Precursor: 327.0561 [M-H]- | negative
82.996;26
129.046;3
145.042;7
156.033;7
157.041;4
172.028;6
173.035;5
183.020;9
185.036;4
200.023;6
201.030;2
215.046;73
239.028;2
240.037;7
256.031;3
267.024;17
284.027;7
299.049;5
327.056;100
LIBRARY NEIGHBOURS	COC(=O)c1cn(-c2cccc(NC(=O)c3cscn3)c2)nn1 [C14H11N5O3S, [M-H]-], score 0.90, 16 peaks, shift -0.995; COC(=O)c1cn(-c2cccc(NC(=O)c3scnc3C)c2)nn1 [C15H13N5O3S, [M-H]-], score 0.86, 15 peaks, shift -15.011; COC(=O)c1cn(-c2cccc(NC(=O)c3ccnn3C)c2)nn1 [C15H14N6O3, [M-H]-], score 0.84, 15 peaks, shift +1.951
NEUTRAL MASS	328.0630
CANDIDATE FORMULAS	C15H18ClO4P (+0.8 ppm), C15H12N4O3S (+1.1 ppm), C14H17Cl2F3O (+7.7 ppm); 94 CHNOPSFCl formulas within 10 ppm
FORMULA	C15H12N4O3S
PRECURSOR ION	C15H11N4O3S-
GROUPS	ester; amide; methoxy; benzene ring; thiophene
SMILES	COC(=O)c1cn(-c2cccc(NC(=O)c3cccs3)c2)nn1
INSTRUMENT	Bruker timsTOF Pro 2
COLLISION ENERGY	stepped 20/40/60 eV
CCS	179.5
